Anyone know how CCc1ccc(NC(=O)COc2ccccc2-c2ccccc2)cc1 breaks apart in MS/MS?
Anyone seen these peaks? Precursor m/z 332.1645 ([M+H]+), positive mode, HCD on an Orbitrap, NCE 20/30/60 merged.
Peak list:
LARGE (30-100%): m/z 122.0960 [C8H12N+], 155.0850 [C12H11+], 183.0802 [C13H11O+], 332.1642 [C22H22NO2+]
MEDIUM (5-30%): m/z 106.0647 [C7H8N+], 119.0851, 134.0960 [C9H12N+], 165.0695 [C13H9+]
